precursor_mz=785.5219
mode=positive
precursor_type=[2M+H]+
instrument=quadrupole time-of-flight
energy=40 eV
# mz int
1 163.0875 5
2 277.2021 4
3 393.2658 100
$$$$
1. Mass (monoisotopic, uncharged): 392.2576
2. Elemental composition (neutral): C24H32N4O
3. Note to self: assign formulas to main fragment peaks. 393.2658 C24H33N4O+; 277.2021 C15H25N4O+; 163.0875 C9H11N2O+
4. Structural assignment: CCN1CCN(Cc2ccc(CNC(=O)NC3CCc4ccccc43)cc2)CC1
5. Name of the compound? 3-(2,3-dihydro-1H-inden-1-yl)-1-({4-[(4-ethylpiperazin-1-yl)methyl]phenyl}methyl)urea
